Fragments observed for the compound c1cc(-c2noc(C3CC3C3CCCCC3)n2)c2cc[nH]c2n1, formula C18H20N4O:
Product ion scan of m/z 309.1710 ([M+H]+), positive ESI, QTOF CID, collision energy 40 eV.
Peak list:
LARGE [over 30%] | 144.056, 160.051, 309.172 [C18H21N4O+]
MEDIUM [5 to 30%] | 158.059 [C10H8NO+], 159.067 [C8H7N4+], 226.085 [C12H10N4O+]
SMALL [up to 5%] | 81.071 [C6H9+], 118.053 [C7H6N2+], 197.083 [C11H9N4+], 198.090, 213.078 [C11H9N4O+]
CCS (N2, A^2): 187.5
